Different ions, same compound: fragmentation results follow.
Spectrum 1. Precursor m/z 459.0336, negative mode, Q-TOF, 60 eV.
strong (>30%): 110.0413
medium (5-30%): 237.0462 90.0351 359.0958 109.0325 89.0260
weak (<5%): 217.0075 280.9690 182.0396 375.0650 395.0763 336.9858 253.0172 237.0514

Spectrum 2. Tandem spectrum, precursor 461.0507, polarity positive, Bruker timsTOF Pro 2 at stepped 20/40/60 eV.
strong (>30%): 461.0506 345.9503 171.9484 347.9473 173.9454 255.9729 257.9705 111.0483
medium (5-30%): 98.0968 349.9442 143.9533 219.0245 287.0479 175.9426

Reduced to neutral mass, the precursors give 460.0409 from 459.0336 as [M-H]-; 460.0434 from 461.0507 as [M+H]+.
Q: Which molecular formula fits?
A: C19H19Cl2FN2O4S
Q: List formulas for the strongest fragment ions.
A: from the [M-H]- precursor, 110.0413 C6H5FN-, 90.0351 C6H4N-
Q: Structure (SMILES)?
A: CC1CN(C(=O)c2cc(S(=O)(=O)Nc3ccccc3F)c(Cl)cc2Cl)CC(C)O1
